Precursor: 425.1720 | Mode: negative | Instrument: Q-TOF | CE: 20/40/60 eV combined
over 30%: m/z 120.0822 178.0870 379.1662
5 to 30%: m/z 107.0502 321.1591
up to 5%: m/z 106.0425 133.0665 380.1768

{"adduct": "[M+HCOO]-", "neutral_losses": "CH2O2 (formic acid from the adduct) to 379.1662", "formula": "C22H24N2O4", "name": "N-methyl-2-[3-({[(1S)-1-(3-methyl-1-benzofuran-2-yl)ethyl]carbamoyl}methyl)phenoxy]acetamide", "smiles": "C(=O)(COc1cccc(CC(=O)NC(C)c2oc3ccccc3c2C)c1)NC"}
